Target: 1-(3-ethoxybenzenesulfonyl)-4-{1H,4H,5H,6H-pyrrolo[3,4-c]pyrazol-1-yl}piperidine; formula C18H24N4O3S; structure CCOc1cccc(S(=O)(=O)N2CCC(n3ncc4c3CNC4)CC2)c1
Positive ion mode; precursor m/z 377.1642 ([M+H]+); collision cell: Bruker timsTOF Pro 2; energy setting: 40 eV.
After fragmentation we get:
#Product m/z	rel_int
121.065	100
185.027	38
266.085	19
214.053	13
175.111	7
110.071	7
268.100	6
77.039	5
Collision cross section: 187.6
